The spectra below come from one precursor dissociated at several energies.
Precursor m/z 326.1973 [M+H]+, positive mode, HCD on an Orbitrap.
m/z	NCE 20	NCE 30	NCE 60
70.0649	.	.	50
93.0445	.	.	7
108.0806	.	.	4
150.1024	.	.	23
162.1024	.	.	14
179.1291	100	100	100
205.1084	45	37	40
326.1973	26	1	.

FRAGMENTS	205.1084 C10H13N4O+; 179.1291 C9H15N4+; 162.1024 C9H12N3+; 150.1024 C8H12N3+; 70.0649 C4H8N+
FORMULA	C18H23N5O
SMILES	Cc1ccc(NC(=O)NCc2nccc(N3CCCC3)n2)c(C)c1
